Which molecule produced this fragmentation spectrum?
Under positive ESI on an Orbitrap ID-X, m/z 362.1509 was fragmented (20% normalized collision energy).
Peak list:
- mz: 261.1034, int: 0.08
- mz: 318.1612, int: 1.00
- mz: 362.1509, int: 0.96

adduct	[M+H]+
neutral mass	361.1438
formula	C18H20FN3O4
class	Quinolines and derivatives / Quinoline carboxylic acids
groups	carboxylic acid; tertiary amine; aniline nitrogen; benzene ring; pyridine; piperazine; aryl fluoride
name	Levofloxacin
smiles	CC1COc2c(N3CCN(C)CC3)c(F)cc3c(=O)c(C(=O)O)cn1c23
